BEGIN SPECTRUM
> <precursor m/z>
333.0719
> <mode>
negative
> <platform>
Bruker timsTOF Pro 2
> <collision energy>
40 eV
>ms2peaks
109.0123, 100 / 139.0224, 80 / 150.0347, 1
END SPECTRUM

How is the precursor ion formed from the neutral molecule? [M-H]-
Composition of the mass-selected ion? C16H14FN2O3S-
What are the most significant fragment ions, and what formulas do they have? 139.0224 C7H7OS-
Formula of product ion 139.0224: C7H7OS-
Suggest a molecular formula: C16H15FN2O3S
Unsaturation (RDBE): 10
Groups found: amide; benzene ring; thiophene; aryl fluoride
Candidate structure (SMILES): NC(=O)C(NC(=O)c1cc2c(s1)CCOC2)c1ccc(F)cc1
